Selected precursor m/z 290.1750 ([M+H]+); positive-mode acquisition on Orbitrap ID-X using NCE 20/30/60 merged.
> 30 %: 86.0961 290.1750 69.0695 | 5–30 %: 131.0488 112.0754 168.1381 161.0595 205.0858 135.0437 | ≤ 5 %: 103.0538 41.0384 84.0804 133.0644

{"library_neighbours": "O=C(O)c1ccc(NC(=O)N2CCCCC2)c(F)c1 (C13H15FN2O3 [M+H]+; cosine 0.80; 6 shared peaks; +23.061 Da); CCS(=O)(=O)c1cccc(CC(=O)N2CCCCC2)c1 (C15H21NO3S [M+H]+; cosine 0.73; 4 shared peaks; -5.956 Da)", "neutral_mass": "289.1678", "formula": "C17H23NO3", "fragments": "168.1381 C10H18NO+, 131.0488 C9H7O+, 112.0754 C6H10NO+, 86.0961 C5H12N+, 69.0695 C5H9+", "class": "Benzodioxoles", "np_class": "Alkaloids > Lysine alkaloids", "name": "Tetrahydropiperine", "smiles": "O=C(CCCCc1ccc2c(c1)OCO2)N1CCCCC1"}
